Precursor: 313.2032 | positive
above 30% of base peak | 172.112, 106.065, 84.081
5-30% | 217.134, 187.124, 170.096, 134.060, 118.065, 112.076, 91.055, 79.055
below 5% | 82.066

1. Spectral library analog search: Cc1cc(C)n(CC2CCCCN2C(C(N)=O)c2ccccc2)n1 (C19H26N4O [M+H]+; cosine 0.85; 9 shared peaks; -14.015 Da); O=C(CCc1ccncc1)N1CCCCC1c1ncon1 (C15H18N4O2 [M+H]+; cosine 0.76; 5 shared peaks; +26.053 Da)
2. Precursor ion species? [M+H]+
3. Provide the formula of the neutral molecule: C18H24N4O
4. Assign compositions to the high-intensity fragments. 217.134 C13H17N2O+; 187.124 C12H15N2+; 172.112 C12H14N+; 134.060 C8H8NO+; 112.076 C6H10NO+; 106.065 C7H8N+; 84.081 C5H10N+; 79.055 C6H7+
5. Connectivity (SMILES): Cc1cc(C)n(CC2CCCN2C(C(N)=O)c2ccccc2)n1
6. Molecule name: 2-{2-[(3,5-dimethyl-1H-pyrazol-1-yl)methyl]pyrrolidin-1-yl}-2-phenylacetamide
7. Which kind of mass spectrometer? Bruker timsTOF Pro 2
8. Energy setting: 40 eV
9. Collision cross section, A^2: 170.8
